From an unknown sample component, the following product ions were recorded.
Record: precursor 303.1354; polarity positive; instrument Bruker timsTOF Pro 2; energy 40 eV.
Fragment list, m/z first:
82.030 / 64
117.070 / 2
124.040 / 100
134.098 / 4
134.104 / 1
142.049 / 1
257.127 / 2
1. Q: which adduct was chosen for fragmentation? [M+H]+
2. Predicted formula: C16H18N2O4
3. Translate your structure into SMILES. Cc1noc(C)c1C(=O)NCC(C)(C(=O)O)c1ccccc1
